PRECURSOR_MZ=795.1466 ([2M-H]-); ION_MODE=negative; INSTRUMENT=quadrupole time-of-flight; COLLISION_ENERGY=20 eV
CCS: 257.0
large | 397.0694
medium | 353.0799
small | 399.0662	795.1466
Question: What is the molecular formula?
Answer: C17H19FN2O4S2
Question: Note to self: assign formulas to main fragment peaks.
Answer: 353.0799 C16H18FN2O2S2-
Question: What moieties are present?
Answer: carboxylic acid, tertiary amine, sulfonamide, benzene ring, piperidine, thiophene, aryl fluoride
Question: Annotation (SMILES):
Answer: OC(=O)C(c1ccc(F)cc1)N1CCC(NS(=O)(=O)c2cccs2)CC1
